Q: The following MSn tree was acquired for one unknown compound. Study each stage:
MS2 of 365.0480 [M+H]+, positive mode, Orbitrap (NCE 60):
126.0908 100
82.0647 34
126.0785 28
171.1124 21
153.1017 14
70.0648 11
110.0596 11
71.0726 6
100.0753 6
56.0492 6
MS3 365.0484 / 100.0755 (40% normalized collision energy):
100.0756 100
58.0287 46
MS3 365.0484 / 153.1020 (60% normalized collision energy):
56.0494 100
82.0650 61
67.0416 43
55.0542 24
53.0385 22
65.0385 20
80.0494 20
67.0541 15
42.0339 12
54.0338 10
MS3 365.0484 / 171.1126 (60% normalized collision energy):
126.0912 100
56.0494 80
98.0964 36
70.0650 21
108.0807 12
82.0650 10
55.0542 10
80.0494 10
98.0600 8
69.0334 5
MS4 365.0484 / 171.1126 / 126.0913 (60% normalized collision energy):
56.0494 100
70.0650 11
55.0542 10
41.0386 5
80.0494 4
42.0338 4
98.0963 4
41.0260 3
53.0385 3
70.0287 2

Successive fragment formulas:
C14H19Cl2N2O3S+, minus C9H9Cl2NO2S gives C5H10NO+
C14H19Cl2N2O3S+, minus C6H6Cl2O2S gives C8H13N2O+
C14H19Cl2N2O3S+, minus C6H4Cl2OS gives C8H15N2O2+, minus CH3NO gives C7H12NO+
1. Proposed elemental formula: C14H18Cl2N2O3S
2. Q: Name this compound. 1-[2-(2,5-dichlorobenzenesulfinyl)ethyl]-3-hydroxypiperidine-3-carboxamide
3. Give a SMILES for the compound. NC(=O)C1(O)CCCN(CC[S+]([O-])c2cc(Cl)ccc2Cl)C1
